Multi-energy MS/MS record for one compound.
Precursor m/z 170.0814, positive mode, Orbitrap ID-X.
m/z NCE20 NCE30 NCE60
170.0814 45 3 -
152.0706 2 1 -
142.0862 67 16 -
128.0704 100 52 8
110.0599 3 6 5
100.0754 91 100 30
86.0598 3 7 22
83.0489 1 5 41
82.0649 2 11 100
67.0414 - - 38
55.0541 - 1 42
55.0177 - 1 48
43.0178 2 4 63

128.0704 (C6H10NO2+) dominates at low energy and 82.0649 (C5H8N+) at high energy.
1. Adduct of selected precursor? [M+H-H2O]+
2. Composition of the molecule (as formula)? C8H13NO4
3. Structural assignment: CC(=O)NC(C)C(=O)CCC(=O)O
4. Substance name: Alaremycin 2
